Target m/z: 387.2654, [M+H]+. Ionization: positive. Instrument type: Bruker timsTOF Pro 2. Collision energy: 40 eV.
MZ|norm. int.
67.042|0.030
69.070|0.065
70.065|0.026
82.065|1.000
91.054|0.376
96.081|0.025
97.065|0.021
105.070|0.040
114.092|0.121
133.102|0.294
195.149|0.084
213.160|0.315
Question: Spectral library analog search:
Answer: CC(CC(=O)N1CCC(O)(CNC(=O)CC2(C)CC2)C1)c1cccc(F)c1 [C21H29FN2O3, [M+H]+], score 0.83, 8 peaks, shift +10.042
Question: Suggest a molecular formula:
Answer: C23H34N2O3
Question: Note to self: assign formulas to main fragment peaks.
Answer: 213.160 C11H21N2O2+, 195.149 C11H19N2O+, 133.102 C10H13+, 114.092 C6H12NO+, 105.070 C8H9+, 91.054 C7H7+, 82.065 C5H8N+, 69.070 C5H9+
Question: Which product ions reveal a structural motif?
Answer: 91.054 = benzyl/tropylium; 70.065 = pyrrolinium (proline/pyrrolidine immonium)
Question: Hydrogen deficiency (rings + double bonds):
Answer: 8
Question: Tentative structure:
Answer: CC(C)C(CC(=O)N1CCC(O)(CNC(=O)C2(C)CCC2)C1)c1ccccc1
